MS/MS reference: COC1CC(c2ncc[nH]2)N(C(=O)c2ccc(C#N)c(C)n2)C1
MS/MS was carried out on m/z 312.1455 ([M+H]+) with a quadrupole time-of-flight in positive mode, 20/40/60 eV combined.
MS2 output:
Major (> 30 %): 119.0609
Moderate (5–30 %): 117.0452,200.0825,312.1460,218.0933,95.0607,78.0339,90.0339
Minor (≤ 5 %): 280.1198,145.0762,131.0608,145.0402
CCS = 177.2
